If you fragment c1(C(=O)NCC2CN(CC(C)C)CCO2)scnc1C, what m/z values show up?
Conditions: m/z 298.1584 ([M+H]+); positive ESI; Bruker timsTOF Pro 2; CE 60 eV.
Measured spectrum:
70.996 19
98.006 57
126.001 100
Collision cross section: 174.6
